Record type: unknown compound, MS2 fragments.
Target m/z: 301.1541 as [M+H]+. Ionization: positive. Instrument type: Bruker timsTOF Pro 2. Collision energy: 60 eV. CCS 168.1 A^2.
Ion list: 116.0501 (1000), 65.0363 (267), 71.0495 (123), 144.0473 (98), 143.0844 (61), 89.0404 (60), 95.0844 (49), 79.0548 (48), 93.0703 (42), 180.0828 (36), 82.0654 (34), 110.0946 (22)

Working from [M+H]+: M = 301.1541 - 1.0073 = 300.1468 Da.
Got 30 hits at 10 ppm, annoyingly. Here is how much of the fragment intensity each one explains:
C11H21N6O2P +1.5 ppm, 91%
C17H20N2O3 -1.9 ppm, 96%
C10H17FN8O2 +3.2 ppm, 96%
C10H20N8OS -4.2 ppm, 73%
C13H16N8O +7.1 ppm, 78%
Fragment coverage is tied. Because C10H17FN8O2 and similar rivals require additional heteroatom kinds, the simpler C17H20N2O3 is chosen (-1.9 ppm; RDBE 9).
Observed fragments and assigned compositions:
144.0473 C9H6NO+, loss of C8H15NO2
116.0501 C8H6N+, loss of C9H15NO3
93.0703 C7H9+, loss of C10H12N2O3
79.0548 C6H7+, loss of C11H14N2O3
71.0495 C4H7O+, loss of C13H14N2O2
Q: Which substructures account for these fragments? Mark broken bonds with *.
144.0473 *C(=O)c1cccc2[nH]ccc12
116.0501 *c1cccc2[nH]ccc12
This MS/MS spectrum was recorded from O=C(O)CCC1CCCN(C(=O)c2cccc3[nH]ccc23)C1, which has the formula C17H20N2O3.
